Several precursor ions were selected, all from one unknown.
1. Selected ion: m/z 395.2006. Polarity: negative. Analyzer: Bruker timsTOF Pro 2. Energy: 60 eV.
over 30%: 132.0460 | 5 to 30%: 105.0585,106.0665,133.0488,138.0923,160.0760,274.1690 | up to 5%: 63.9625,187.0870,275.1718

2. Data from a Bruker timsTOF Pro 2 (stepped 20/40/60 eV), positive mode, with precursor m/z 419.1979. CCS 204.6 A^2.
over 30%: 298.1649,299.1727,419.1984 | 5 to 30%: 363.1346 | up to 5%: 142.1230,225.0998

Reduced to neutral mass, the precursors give 396.2079 from 395.2006 as [M-H]-; 396.2087 from 419.1979 as [M+Na]+.
FORMULA: C20H32N2O4S
FRAGMENTS: from the [M+Na]+ precursor, 363.1346 C16H24N2NaO4S+; 299.1727 C16H24N2NaO2+
SMILES: O1CCN(CCCC)C(C(=O)Nc2cccc(CS(=O)(=O)C(C)(C)C)c2)C1
NAME: 4-butyl-N-{3-[(2-methylpropane-2-sulfonyl)methyl]phenyl}morpholine-3-carboxamide
